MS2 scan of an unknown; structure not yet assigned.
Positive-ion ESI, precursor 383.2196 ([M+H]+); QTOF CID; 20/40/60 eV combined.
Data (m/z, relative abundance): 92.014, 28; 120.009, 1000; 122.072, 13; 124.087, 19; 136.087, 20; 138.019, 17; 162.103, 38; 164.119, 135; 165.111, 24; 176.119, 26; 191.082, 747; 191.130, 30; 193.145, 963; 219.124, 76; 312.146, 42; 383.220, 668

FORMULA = C20H26N6O2
RDBE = 11
GROUPS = amide; piperidine; pyrrolidine
SMILES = O=C(c1c[nH]c(C(=O)N2CCCC2)c1)N1CCCC(c2n[nH]c(C3CC3)n2)C1
